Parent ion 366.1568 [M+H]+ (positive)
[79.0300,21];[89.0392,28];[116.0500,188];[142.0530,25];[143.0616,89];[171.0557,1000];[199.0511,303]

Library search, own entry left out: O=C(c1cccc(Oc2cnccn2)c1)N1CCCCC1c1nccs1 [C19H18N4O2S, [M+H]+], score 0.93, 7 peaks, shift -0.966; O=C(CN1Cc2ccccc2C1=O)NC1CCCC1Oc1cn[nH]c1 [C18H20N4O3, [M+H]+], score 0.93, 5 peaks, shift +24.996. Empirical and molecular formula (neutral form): C19H19N5O3. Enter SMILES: N(C(=O)c1cccc(Oc2cnccn2)c1)c1cnn(CC2CCCO2)c1. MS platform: Bruker timsTOF Pro 2. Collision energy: 60 eV. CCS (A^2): 200.7.
